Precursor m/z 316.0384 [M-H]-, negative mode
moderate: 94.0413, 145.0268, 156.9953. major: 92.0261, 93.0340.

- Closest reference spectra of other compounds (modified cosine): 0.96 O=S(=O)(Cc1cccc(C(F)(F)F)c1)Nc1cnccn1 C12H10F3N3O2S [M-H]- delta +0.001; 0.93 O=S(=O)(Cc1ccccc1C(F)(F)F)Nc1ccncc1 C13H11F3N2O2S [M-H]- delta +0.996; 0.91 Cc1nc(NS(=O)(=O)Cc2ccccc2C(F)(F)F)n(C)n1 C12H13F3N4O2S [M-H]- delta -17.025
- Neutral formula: C12H10F3N3O2S
- If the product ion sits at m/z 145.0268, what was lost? C5H5N3O2S
- Unsaturation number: 8
- Annotation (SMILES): O=S(=O)(Cc1ccccc1C(F)(F)F)Nc1cnccn1
- Instrument: Bruker timsTOF Pro 2
- Collision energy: 40 eV
- Collision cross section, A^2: 161.2
